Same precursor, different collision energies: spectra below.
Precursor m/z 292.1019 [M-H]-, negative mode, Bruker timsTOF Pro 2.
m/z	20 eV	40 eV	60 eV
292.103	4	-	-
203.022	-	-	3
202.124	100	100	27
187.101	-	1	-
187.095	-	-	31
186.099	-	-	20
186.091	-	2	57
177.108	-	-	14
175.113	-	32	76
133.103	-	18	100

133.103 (C10H13-) becomes the base peak at high energy, while 202.124 (C13H16NO-) holds that role at low energy.
Q: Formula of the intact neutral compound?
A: C15H19NO3S
Q: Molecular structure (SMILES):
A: CC(C)(C)c1ccc(C(=O)N2CSCC2C(=O)O)cc1
